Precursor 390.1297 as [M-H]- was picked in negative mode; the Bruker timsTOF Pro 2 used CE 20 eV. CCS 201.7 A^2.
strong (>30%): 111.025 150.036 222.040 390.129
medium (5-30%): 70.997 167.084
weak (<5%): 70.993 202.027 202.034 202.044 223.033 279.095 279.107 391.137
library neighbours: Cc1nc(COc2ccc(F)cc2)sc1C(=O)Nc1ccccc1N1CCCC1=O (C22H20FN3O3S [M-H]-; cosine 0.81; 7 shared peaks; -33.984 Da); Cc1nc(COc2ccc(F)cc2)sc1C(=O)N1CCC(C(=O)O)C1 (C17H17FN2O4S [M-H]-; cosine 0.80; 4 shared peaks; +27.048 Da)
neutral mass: 391.1366
candidate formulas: C19H22FN3O3S (+1.0 ppm), C14H23ClFN7OS (+3.2 ppm), C13H23FN7O2PS (+3.6 ppm), C12H19F2N9O2S (+4.9 ppm); 121 CHNOPSFCl formulas within 10 ppm
formula: C19H22FN3O3S
fragments: 222.040 C11H9FNOS-, 111.025 C6H4FO-
rdbe: 10
smiles: C1CN(C(C)C)C(=O)C1NC(=O)c1sc(COc2ccc(F)cc2)nc1C
name: 2-[(4-fluorophenoxy)methyl]-4-methyl-N-[2-oxo-1-(propan-2-yl)pyrrolidin-3-yl]-1,3-thiazole-5-carboxamide
